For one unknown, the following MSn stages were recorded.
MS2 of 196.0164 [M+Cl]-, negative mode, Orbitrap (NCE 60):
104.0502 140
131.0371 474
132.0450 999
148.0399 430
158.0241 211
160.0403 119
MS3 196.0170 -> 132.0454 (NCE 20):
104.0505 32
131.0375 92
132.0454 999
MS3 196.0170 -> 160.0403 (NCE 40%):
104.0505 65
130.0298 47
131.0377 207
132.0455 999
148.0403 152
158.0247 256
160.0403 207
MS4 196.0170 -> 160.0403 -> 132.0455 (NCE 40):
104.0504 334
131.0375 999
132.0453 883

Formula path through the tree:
C9H7ClNO2- -(CHClO)-> C8H6NO-
C9H7ClNO2- -(ClH)-> C9H6NO2- -(CO)-> C8H6NO-
Which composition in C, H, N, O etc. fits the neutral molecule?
C9H7NO2
Identify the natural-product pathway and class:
Alkaloids / Tryptophan alkaloids / Simple indole alkaloids
Give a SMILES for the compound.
O=Cc1c[nH]c2cccc(O)c12
What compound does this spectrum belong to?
4-hydroxy-1H-indole-3-carbaldehyde
